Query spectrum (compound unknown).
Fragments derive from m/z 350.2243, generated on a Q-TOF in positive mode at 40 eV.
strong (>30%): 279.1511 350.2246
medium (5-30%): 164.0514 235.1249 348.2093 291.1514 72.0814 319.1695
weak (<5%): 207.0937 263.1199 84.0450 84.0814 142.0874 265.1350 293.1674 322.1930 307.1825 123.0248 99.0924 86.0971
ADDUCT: [M+H]+
FRAGMENTS: 319.1695 C17H22FN3O2+, 291.1514 C16H20FN2O2+, 279.1511 C15H20FN2O2+, 263.1199 C14H16FN2O2+, 235.1249 C13H16FN2O+, 207.0937 C11H12FN2O+, 164.0514 C9H7FNO+, 72.0814 C4H10N+
FORMULA: C19H28FN3O2
RDBE: 7
SMILES: CCN1CCN(c2ccc(C(=O)N3CC(C)OC(C)C3)cc2F)CC1
NAME: 4-[4-(4-ethylpiperazin-1-yl)-3-fluorobenzoyl]-2,6-dimethylmorpholine
